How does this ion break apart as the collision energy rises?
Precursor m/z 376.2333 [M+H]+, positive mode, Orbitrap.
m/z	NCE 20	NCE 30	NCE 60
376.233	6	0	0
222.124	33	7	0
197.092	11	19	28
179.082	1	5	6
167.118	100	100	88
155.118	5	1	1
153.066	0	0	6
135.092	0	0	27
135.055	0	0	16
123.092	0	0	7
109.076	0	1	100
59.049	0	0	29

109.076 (C6H9N2+) becomes the base peak at high energy, while 167.118 (C9H15N2O+) holds that role at low energy.
Q: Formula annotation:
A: C19H29N5O3
Q: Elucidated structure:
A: O1C(C)Cc2c(C(=O)N(C)Cc3c(C)nn(CCOC)c3C)n[nH]c2C1C
